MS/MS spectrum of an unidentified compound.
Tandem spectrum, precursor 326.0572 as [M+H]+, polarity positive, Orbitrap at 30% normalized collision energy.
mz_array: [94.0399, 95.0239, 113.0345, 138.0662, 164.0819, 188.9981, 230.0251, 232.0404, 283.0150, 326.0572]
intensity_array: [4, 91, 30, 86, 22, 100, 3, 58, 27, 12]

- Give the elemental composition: C13H13Cl2N5O
- Structure, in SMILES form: O=C(c1ccn[nH]1)N1CCN(c2ncc(Cl)cc2Cl)CC1
